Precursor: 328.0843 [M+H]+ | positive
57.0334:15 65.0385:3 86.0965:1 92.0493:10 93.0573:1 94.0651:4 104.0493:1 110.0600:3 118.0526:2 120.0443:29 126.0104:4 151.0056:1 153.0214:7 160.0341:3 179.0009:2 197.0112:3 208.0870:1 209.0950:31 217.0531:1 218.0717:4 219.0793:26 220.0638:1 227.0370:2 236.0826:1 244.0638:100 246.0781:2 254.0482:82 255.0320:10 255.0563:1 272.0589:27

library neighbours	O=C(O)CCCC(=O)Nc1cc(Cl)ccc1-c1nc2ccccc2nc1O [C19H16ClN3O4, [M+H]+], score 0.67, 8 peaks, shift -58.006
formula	C17H14ClN3O2
smiles	CCC(=O)Nc1ccccc1-c1nc2cc(Cl)ccc2[nH]c1=O
instrument	Orbitrap ID-X
collision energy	NCE 60
